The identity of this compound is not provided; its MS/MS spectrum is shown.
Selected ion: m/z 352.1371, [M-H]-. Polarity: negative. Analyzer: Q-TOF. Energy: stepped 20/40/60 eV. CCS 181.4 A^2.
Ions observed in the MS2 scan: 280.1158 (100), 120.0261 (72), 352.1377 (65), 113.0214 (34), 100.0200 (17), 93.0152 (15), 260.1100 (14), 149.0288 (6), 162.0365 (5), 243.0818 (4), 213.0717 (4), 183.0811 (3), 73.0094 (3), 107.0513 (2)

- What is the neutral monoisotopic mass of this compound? 353.1439
- Note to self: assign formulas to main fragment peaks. 280.1158 C15H16F2NO2-, 162.0365 C9H5FNO-, 113.0214 C6H3F2-
- What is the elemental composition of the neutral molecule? C18H21F2NO4
- Connectivity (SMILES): Fc1cccc(CN(CCC(=O)O)C(=O)C2CC23CCOCC3)c1F
